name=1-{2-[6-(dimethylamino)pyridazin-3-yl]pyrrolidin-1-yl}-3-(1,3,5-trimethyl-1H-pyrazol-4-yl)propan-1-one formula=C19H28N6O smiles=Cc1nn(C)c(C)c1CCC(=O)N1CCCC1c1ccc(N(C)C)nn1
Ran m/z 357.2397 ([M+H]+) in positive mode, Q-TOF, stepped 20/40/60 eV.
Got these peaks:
106.0655:3 "C7H8N+";
118.0528:4 "C7H6N2+";
118.0655:2 "C8H8N+";
123.0923:19 "C7H11N2+";
124.0884:8 "C6H10N3+";
131.0613:4 "C8H7N2+";
133.0780:12 "C8H9N2+";
146.0720:2 "C8H8N3+";
160.0875:4 "C9H10N3+";
161.0951:15;
164.1189:10 "C9H14N3+";
174.1032:6 "C10H12N3+";
176.1188:96 "C10H14N3+";
193.1455:25 "C10H17N4+";
357.2403:100 "C19H29N6O+"
